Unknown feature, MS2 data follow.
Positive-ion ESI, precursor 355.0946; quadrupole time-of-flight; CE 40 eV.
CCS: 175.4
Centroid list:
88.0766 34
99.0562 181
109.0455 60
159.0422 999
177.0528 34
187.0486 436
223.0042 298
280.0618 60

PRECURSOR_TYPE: [M+H]+
If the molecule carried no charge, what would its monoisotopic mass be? 354.0861
Precursor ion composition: C13H18F3N2O4S+
Annotate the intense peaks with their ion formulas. 280.0618 C11H13F3NO2S+, 223.0042 C8H6F3O2S+, 159.0422 C8H6F3+, 99.0562 C4H7N2O+, 88.0766 C4H10NO+
Peak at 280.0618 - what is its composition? C11H13F3NO2S+
Q: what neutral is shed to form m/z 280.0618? C2H5NO2
State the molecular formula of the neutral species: C13H17F3N2O4S
How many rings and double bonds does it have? 5
Which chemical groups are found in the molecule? amide, methoxy, sulfonamide, benzene ring, trifluoromethyl
Elucidated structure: c1cc(S(=O)(=O)N(CCOC)CC(N)=O)cc(C(F)(F)F)c1C
